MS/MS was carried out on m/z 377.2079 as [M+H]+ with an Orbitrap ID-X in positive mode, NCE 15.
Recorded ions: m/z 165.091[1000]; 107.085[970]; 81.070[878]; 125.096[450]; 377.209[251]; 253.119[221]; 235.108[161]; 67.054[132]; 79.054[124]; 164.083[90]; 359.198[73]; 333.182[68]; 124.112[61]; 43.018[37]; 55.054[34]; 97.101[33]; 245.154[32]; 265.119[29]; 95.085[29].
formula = C20H28N2O5
smiles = C(=O)(NC1CC2(COC(C)C2)C1)C(=O)NCCc1ccc(OC)c(OC)c1
